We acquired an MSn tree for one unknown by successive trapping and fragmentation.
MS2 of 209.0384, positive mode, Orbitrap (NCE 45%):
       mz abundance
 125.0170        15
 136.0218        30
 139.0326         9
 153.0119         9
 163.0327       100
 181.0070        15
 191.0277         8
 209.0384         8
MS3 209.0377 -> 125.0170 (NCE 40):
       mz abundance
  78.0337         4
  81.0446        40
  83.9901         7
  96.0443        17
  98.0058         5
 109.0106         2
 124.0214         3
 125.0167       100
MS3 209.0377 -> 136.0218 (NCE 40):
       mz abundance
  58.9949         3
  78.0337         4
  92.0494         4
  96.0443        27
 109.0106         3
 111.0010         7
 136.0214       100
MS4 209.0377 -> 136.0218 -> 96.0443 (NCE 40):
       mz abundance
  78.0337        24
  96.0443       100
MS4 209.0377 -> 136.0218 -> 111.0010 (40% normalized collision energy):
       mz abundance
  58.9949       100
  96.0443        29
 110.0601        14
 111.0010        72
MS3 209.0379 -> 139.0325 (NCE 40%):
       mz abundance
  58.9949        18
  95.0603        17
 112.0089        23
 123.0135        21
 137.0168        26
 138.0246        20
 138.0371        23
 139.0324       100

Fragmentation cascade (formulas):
C9H9N2O2S+ -(C4H4O2)-> C5H5N2S+
C9H9N2O2S+ -(C3H2O2)-> C6H7N2S+
ADDUCT	[M+H]+
FORMULA	C9H8N2O2S
SMILES	c1csc2nc(C3CC3)c(C(=O)O)n12
